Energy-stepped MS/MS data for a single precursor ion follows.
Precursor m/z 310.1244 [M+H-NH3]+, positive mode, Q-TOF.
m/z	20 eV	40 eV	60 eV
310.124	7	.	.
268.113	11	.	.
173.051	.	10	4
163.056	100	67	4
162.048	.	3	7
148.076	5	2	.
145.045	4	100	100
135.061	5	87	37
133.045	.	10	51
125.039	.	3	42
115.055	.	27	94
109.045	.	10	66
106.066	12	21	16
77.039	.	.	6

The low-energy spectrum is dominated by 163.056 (C10H8FO+), the high-energy spectrum by 145.045 (C10H6F+).
1. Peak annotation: 268.113 C17H15FNO+; 163.056 C10H8FO+; 145.045 C10H6F+; 135.061 C9H8F+; 133.045 C9H6F+; 125.039 C10H5+; 115.055 C9H7+; 109.045 C7H6F+
2. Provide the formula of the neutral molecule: C19H19FN2O2
3. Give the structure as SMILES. NC(=O)CCN(C(=O)C1CC1c1cccc(F)c1)c1ccccc1
4. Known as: 3-{1-[2-(3-fluorophenyl)cyclopropyl]-N-phenylformamido}propanamide
